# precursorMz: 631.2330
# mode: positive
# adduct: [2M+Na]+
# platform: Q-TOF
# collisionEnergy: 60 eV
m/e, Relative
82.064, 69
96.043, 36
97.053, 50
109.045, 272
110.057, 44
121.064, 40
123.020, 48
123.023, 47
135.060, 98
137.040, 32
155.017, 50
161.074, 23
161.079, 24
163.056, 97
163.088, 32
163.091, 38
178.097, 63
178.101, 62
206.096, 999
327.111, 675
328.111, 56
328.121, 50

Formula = C16H17FN2O3
Diagnostic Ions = 109.045 = fluorobenzyl
Rdbe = 9
Groups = amide; alcohol; benzene ring; pyrrolidine; aryl fluoride
Smiles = O=C(c1cc(CO)on1)N1CCCC1Cc1ccc(F)cc1
